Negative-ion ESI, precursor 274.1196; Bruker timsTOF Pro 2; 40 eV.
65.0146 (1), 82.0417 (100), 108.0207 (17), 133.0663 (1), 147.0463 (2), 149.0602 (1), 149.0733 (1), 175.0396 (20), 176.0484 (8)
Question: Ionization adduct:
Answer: [M-H]-
Question: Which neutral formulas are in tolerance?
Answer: C14H17N3O3 (-0.4 ppm), C12H16F3N3O (+8.5 ppm), C10H13N9O (+9.3 ppm); 17 CHNOPSFCl formulas within 10 ppm
Question: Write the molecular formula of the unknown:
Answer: C14H17N3O3
Question: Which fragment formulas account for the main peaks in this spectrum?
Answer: 175.0396 C10H7O3-, 108.0207 C4H2N3O-, 82.0417 C3H4N3-
Question: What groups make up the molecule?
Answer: amide, methoxy, benzene ring, pyrazole
Question: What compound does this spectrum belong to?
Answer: 3-(3,5-dimethoxyphenyl)-N-(1H-pyrazol-3-yl)propanamide
Question: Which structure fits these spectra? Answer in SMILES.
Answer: COc1cc(CCC(=O)Nc2cc[nH]n2)cc(OC)c1
